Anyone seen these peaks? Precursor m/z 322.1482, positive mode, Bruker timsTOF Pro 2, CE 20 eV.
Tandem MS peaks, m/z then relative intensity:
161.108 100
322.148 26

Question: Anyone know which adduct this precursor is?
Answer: [M+H]+
Question: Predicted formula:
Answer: C15H17F2N5O
Question: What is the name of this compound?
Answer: N-[1-(difluoromethyl)-1H-pyrazol-4-yl]-1-[(pyridin-2-yl)methyl]pyrrolidine-2-carboxamide
Question: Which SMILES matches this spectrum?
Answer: O=C(Nc1cnn(C(F)F)c1)C1CCCN1Cc1ccccn1
